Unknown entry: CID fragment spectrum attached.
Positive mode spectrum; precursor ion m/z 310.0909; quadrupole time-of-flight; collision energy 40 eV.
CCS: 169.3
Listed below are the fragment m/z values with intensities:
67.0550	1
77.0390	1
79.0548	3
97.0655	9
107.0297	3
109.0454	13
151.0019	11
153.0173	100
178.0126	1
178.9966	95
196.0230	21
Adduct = [M+H]+
Formula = C15H16FNO3S
Smiles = O=C(NC1(CO)CCOCC1)c1cc2cc(F)ccc2s1
